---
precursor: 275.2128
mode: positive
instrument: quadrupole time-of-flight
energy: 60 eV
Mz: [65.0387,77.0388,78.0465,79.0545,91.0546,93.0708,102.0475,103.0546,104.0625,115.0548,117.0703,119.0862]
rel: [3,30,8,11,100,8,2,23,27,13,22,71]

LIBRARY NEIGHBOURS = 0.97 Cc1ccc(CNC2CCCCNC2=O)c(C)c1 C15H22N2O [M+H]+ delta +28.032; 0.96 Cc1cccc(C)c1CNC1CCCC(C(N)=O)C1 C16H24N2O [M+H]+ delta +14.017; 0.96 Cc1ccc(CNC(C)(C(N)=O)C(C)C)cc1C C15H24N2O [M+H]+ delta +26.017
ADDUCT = [M+H]+
FORMULA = C17H26N2O
RDBE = 6
SMILES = C1CC(C(N)=O)CCC1CNCc1cccc(C)c1C
